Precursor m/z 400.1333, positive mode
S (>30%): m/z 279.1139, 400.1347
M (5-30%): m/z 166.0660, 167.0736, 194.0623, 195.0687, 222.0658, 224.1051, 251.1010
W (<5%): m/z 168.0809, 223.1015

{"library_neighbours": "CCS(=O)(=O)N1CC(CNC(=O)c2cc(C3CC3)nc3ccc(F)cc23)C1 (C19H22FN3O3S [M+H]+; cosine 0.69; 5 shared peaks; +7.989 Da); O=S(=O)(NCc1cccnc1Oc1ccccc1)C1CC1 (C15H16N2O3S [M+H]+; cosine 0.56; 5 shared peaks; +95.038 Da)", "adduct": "[M+H]+", "neutral_mass": "399.1253", "formula": "C20H21N3O4S", "fragments": "279.1139 C17H15N2O2+, 168.0809 C12H10N+, 166.0660 C12H8N+", "smiles": "CCS(=O)(=O)N1CC(CNC(=O)c2cc(-c3ccco3)nc3ccccc23)C1", "instrument": "Bruker timsTOF Pro 2", "collision_energy": "stepped 20/40/60 eV", "ccs": "189.6"}
